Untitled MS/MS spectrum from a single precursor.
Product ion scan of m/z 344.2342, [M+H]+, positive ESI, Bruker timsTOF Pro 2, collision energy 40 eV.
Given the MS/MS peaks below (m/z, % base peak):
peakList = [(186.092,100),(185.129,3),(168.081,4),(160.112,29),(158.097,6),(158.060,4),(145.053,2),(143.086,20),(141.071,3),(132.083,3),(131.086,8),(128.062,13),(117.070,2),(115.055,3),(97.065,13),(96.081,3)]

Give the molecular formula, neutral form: C20H29N3O2
Enter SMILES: CN(C)C1(CNC(=O)N2CCC=C(c3ccccc3)C2)CCOCC1
